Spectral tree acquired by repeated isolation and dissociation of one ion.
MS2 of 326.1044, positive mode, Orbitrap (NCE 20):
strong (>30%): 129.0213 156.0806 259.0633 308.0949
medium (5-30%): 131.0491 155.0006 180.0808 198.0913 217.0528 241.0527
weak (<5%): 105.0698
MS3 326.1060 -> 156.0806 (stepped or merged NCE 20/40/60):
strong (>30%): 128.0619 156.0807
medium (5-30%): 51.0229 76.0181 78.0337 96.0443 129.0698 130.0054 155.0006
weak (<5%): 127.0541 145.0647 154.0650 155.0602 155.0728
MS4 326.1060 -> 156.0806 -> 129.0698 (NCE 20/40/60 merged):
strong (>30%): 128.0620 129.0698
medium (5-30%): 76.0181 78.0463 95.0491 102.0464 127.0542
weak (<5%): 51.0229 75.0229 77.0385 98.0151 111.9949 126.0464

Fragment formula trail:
C18H17ClN3O+ -(C7H7ClN2O)-> C11H10N+ -(CHN)-> C10H9+
{"adduct": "[M+H]+", "formula": "C18H16ClN3O", "name": "N-(5-chloropyridin-2-yl)-3-phenyl-3-(1H-pyrrol-1-yl)propanamide", "smiles": "O=C(CC(c1ccccc1)n1cccc1)Nc1ccc(Cl)cn1"}
